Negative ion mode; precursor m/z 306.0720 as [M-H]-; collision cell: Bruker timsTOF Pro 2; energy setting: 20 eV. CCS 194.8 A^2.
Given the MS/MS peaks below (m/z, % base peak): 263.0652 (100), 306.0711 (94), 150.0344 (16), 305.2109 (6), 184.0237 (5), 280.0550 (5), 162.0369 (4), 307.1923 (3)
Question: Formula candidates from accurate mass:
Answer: C14H14FN3O2S (+0.7 ppm), C16H18ClNOS (-1.6 ppm), C12H16F2NO4P (+2.5 ppm), C9H20F2NO4PS (-8.5 ppm), C10H20ClF2NO3S (-9.0 ppm); 55 CHNOPSFCl formulas within 10 ppm
Question: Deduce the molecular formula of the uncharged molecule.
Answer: C14H14FN3O2S
Question: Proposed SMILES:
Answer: NC(=O)NC(=O)CN(Cc1cccs1)c1ccc(F)cc1
